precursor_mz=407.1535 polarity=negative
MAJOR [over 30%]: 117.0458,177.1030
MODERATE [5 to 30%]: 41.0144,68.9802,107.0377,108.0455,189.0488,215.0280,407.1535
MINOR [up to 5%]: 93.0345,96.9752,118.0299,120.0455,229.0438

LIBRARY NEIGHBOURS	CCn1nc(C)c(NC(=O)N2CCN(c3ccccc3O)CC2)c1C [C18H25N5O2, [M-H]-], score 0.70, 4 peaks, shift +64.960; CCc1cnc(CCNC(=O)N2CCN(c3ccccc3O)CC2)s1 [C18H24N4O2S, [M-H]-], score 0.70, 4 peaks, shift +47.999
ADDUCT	[M-H]-
FORMULA	C22H24N4O2S
FRAGMENTS	177.1030 C10H13N2O-, 108.0455 C6H6NO-, 107.0377 C6H5NO-
GROUPS	amide, methoxy, aniline nitrogen, benzene ring, piperazine, thiazole
SMILES	COc1ccccc1N1CCN(C(=O)Cc2csc(Nc3ccccc3)n2)CC1
INSTRUMENT	Orbitrap ID-X, MSn scans merged into one pseudo-MS2
COLLISION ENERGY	stepped or merged NCE 20/40/45/60
